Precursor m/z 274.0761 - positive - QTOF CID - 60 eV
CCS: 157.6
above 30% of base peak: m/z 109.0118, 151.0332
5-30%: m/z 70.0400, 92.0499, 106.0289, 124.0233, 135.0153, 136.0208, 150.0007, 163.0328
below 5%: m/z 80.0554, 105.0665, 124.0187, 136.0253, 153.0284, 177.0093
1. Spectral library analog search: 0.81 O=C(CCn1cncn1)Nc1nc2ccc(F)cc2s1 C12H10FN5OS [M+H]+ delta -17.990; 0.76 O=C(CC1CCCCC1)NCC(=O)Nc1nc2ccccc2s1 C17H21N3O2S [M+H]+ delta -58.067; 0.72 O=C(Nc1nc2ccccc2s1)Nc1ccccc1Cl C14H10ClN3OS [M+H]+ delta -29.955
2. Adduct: [M+H]+
3. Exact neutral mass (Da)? 273.0684
4. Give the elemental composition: C12H11N5OS
5. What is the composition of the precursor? C12H12N5OS+
6. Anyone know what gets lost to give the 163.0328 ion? C4H5N3O
7. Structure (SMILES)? O=C(CCn1cncn1)Nc1nc2ccccc2s1
